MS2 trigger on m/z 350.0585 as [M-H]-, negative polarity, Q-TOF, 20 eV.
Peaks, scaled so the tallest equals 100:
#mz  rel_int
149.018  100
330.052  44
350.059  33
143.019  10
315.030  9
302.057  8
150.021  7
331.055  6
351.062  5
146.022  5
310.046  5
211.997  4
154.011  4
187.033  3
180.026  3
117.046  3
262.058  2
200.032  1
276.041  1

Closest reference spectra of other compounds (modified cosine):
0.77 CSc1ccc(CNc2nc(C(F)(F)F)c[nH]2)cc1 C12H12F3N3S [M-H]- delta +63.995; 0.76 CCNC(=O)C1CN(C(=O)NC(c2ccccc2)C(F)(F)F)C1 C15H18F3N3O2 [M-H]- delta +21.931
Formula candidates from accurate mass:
C19H14NO4P (-0.8 ppm), C16H12F3N3OS (+1.3 ppm), C11H7F6N7 (-2.7 ppm), C14H20ClFNO2PS (+9.4 ppm); 111 CHNOPSFCl formulas within 10 ppm
Assigned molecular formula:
C16H12F3N3OS
Formula, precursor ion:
C16H11F3N3OS-
Proposed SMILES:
CC(Sc1ncc2ccccn12)C(=O)Nc1ccc(F)c(F)c1F
